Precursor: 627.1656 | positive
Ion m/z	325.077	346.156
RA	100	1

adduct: [2M+Na]+
formula: C13H13F3N2O3
rdbe: 7
instrument: Bruker timsTOF Pro 2
collision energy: 20/40/60 eV combined
ccs: 247.0
